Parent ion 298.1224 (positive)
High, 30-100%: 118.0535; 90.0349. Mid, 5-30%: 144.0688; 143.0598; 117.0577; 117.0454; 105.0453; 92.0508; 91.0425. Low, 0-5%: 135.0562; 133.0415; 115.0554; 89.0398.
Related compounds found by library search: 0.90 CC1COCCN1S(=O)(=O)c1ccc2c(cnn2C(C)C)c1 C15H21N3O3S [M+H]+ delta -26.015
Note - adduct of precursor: [M+H]+
What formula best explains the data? C13H19N3O3S
The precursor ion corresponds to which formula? C13H20N3O3S+
Peak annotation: 144.0688 C9H8N2+; 118.0535 C7H6N2+; 117.0454 C7H5N2+
Rings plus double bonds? 6
Give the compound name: N-[(2R)-2-hydroxypropyl]-1-(propan-2-yl)-1H-indazole-5-sulfonamide
Q: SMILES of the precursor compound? CC(O)CNS(=O)(=O)c1ccc2c(cnn2C(C)C)c1
Instrument: Bruker timsTOF Pro 2
Energy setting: 60 eV
CCS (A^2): 174.0
